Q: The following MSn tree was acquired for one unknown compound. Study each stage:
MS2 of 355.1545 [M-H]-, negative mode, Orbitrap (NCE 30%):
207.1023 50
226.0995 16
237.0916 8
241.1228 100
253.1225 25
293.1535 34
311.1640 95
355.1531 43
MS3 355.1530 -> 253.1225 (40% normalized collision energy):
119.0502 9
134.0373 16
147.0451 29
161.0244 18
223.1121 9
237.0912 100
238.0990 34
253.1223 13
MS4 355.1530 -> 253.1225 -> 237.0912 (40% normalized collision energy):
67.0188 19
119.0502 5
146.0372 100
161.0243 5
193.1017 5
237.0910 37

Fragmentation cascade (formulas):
C21H23O5- -(C4H6O3)-> C17H17O2- -(CH4)-> C16H13O2-
- Which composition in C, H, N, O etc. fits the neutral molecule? C21H24O5
- Identify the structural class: Phenylpropanoids and polyketides / Stilbenes
- Annotated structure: COc1cc(CCc2ccccc2)c(C(=O)O)c2c1CC(C(C)(C)O)O2
